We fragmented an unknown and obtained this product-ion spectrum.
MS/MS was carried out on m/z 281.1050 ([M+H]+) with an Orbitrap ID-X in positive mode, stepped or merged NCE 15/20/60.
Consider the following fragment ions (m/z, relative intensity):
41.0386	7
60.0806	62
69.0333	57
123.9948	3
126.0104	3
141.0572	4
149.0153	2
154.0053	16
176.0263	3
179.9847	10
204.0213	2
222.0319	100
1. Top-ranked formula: C14H17ClN2O2
2. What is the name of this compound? 4-chloro-2-cyclopropaneamido-N-(propan-2-yl)benzamide
3. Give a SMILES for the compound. CC(C)NC(=O)c1ccc(Cl)cc1NC(=O)C1CC1
